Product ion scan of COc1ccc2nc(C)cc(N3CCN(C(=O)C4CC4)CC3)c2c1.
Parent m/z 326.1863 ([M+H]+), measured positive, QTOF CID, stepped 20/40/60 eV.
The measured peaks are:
m/z	abundance
131.073	6
138.092	18
159.068	13
201.103	9
215.118	11
258.160	8
326.187	100
